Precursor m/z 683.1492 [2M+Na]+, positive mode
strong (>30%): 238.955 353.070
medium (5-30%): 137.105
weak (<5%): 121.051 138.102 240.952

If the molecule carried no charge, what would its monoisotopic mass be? 330.0805
Elemental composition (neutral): C14H19ClN2O3S
Major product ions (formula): 353.070 C14H19ClN2NaO3S+, 137.105 C6H14N2Na+
What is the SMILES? CNCC1CCN(C(=O)CS(=O)(=O)c2ccc(Cl)cc2)C1
Instrument: Bruker timsTOF Pro 2
Energy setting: 60 eV
Collision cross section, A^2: 260.6
